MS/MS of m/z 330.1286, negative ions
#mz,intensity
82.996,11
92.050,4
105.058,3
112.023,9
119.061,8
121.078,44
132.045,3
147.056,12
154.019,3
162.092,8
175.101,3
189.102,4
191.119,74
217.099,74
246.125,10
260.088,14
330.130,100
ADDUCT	[M-H]-
FORMULA	C17H21N3O2S
PRECURSOR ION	C17H20N3O2S-
RDBE	9
SMILES	CCCC(=O)Nc1cccc(CNC(=O)NCc2cccs2)c1
NAME	N-{3-[({[(thiophen-2-yl)methyl]carbamoyl}amino)methyl]phenyl}butanamide
INSTRUMENT	Bruker timsTOF Pro 2
COLLISION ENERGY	20/40/60 eV combined
CCS	179.1
